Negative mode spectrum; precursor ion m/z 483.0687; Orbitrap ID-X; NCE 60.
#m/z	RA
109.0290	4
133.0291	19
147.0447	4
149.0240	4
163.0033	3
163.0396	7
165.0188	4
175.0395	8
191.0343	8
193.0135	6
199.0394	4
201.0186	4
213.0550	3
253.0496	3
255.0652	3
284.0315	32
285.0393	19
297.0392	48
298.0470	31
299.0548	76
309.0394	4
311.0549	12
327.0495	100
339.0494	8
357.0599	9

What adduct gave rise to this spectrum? [M+Cl]-
Possible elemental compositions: C16H20F4O10 (+0.1 ppm), C21H20O11 (-2.8 ppm), C13H21ClN10O2S2 (+3.1 ppm); 173 CHNOPSFCl formulas within 5 ppm
Formula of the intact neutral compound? C21H20O11
Structural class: Flavonoids / Flavonoid glycosides
Substructures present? phenol, alcohol, benzene ring
SMILES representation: O=c1cc(-c2ccc(O)c(O)c2)oc2c(C3OC(CO)C(O)C(O)C3O)c(O)cc(O)c12
Which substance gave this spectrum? Orientin
Taxa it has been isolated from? Passiflora incarnata, Vitex polygama and 91 more
